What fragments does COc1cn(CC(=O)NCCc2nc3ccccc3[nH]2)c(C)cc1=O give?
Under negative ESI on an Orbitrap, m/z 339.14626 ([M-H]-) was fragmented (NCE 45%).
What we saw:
strong (>30%): 131.06064 [C8H7N2-] 143.06074 [C9H7N2-] 160.08699 [C9H10N3-] 281.13934 [C16H17N4O-]
medium (5-30%): 137.07089 [C7H9N2O-]
